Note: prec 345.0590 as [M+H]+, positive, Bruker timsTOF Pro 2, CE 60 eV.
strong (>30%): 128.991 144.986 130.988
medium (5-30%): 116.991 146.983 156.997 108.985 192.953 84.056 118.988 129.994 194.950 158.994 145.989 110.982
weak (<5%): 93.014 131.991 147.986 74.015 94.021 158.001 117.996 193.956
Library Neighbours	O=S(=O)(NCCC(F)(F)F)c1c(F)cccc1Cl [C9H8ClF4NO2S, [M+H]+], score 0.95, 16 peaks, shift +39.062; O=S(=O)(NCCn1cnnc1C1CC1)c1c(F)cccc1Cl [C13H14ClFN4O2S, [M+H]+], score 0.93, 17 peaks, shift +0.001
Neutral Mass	344.0510
Candidate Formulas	C8H17ClF3N2O5P (+0.4 ppm), C13H14ClFN4O2S (+2.1 ppm), C9H14ClFN4O7 (-5.2 ppm), C9H16ClF3O8 (+9.1 ppm); 126 CHNOPSFCl formulas within 10 ppm
Formula	C13H14ClFN4O2S
Fragments	192.953 C6H3ClFO2S+, 84.056 C3H6N3+
Smiles	Cn1cnnc1C1CCCN1S(=O)(=O)c1ccc(Cl)cc1F
